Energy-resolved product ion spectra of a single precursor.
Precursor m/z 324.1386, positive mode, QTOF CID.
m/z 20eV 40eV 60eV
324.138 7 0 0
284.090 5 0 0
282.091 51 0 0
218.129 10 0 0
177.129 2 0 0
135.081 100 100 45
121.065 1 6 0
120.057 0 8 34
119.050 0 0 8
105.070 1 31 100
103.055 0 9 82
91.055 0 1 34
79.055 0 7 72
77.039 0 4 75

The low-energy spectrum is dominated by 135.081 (C9H11O+), the high-energy spectrum by 105.070 (C8H9+).
1. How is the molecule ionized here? [M+H]+
2. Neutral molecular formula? C15H21N3O3S
3. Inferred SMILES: COc1ccc(CCS(=O)(=O)c2nnc(C)n2C(C)C)cc1
